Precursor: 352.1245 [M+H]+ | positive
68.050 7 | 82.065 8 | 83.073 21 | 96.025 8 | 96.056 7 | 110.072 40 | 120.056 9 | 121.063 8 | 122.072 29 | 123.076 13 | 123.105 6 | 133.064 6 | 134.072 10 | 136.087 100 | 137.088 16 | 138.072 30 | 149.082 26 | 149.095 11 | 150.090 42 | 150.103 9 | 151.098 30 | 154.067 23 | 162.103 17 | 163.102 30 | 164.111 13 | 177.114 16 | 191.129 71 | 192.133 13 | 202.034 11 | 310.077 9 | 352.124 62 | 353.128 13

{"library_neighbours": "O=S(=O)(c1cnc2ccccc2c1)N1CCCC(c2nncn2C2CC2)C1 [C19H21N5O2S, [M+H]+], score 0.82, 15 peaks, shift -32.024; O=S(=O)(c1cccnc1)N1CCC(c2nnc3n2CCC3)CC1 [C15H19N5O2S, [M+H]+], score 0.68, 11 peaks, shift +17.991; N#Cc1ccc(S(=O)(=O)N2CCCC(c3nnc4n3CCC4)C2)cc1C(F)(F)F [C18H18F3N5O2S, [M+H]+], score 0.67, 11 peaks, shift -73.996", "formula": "C15H18FN5O2S", "fragments": "191.129 C10H15N4+; 162.103 C9H12N3+; 151.098 C7H11N4+; 149.082 C7H9N4+; 136.087 C7H10N3+; 122.072 C6H8N3+; 110.072 C5H8N3+; 83.073 C5H9N+", "smiles": "C1(c2nncn2C2CC2)CCCN(S(=O)(=O)c2cncc(F)c2)C1", "instrument": "Bruker timsTOF Pro 2", "collision_energy": "40 eV", "ccs": "177.6"}
